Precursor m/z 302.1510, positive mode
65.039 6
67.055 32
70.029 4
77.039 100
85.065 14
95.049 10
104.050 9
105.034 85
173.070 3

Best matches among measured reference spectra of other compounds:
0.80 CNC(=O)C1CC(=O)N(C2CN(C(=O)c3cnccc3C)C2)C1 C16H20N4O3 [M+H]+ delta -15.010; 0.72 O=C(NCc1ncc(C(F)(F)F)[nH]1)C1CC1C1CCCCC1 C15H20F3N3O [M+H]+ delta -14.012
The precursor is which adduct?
[M+H]+
So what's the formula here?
C16H19N3O3
Formula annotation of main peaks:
95.049 C6H7O+, 85.065 C5H9O+, 77.039 C6H5+, 67.055 C5H7+, 65.039 C5H5+
Candidate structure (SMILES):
CC(NC(=O)C1(O)CCCC1)c1noc(-c2ccccc2)n1
MS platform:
Bruker timsTOF Pro 2
Which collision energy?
60 eV
CCS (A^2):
171.4
